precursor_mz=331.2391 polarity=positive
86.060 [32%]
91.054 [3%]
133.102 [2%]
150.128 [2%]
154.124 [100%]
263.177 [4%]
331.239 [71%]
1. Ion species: [M+H]+
2. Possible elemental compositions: C17H31FN2O3 (-0.1 ppm), C18H35O3P (-1.7 ppm), C20H30N2O2 (+3.3 ppm); 13 CHNOPSFCl formulas within 10 ppm
3. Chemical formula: C20H30N2O2
4. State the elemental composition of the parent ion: C20H31N2O2+
5. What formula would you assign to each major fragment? 263.177 C15H23N2O2+; 154.124 C9H16NO+; 86.060 C4H8NO+
6. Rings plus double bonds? 7
7. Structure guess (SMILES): CC(C)(CNC(=O)C1COCCN1C1CCCC1)c1ccccc1
8. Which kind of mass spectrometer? Bruker timsTOF Pro 2
9. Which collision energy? stepped 20/40/60 eV
